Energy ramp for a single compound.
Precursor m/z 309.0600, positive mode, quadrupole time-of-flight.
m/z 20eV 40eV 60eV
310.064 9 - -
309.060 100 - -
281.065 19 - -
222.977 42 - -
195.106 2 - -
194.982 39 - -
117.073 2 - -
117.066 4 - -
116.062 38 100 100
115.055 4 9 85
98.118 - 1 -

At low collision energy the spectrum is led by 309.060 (C14H18BrN2O+); at high energy, 116.062 (C9H8+) takes over.
Adduct: [M+H]+
Fragments: 281.065 C13H18BrN2+; 222.977 C10H8BrO+; 194.982 C9H8Br+; 116.062 C9H8+; 115.055 C9H7+
Formula: C14H17BrN2O
Smiles: C1(N)CCN(C(=O)C2(c3cccc(Br)c3)CC2)C1
